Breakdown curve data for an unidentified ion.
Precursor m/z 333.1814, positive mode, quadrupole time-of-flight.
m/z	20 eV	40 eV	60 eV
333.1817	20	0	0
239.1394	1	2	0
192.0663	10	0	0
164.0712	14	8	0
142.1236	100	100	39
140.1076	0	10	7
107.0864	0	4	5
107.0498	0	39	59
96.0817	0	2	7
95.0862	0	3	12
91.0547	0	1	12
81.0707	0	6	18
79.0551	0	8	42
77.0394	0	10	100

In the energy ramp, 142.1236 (C8H16NO+) starts as the base peak and 77.0394 (C6H5+) ends as it.
1. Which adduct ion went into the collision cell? [M+H]+
2. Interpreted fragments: 192.0663 C10H10NO3+, 164.0712 C9H10NO2+, 142.1236 C8H16NO+, 140.1076 C8H14NO+, 107.0498 C7H7O+, 95.0862 C7H11+, 91.0547 C7H7+, 81.0707 C6H9+
3. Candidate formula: C18H24N2O4
4. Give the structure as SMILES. O=C(COc1ccccc1)NCC(=O)N1CCCC2(CCOC2)C1
